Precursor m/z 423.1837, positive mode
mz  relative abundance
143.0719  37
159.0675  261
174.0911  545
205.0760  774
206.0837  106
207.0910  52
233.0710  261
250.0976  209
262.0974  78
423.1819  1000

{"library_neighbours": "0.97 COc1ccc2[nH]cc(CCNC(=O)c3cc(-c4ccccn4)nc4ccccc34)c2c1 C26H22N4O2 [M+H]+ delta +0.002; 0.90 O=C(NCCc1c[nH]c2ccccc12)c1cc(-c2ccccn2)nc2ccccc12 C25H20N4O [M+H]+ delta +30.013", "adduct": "[M+H]+", "formula": "C23H26N4O2S", "smiles": "Cc1ccccc1-c1ccc(N2CCN(S(=O)(=O)CCc3ccccc3)CC2)nn1", "instrument": "Orbitrap ID-X", "collision_energy": "merged NCE 20/45/60"}
